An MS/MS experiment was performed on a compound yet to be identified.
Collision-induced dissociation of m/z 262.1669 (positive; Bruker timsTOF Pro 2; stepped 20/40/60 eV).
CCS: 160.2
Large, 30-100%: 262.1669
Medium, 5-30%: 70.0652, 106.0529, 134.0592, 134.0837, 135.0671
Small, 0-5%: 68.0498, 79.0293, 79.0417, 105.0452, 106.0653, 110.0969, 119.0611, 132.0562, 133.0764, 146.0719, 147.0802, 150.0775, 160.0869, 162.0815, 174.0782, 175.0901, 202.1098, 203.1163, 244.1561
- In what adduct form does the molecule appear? [M+H]+
- Neutral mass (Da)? 261.1590
- Precursor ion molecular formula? C13H20N5O+
- Annotate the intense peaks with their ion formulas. 135.0671 C6H7N4+, 70.0652 C4H8N+
- Note: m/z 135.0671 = C6H7N4+
- What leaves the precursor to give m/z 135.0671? C7H13NO
- Are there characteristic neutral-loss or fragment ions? 70.0652 = pyrrolinium (proline/pyrrolidine immonium)
- Which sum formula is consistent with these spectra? C13H19N5O
- Sum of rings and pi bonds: 7
- Notes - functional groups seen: alcohol; aniline nitrogen; pyrrolidine
- Best-matching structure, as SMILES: Cc1nc2ccc(N3CCCC3C(C)(C)O)nn2n1
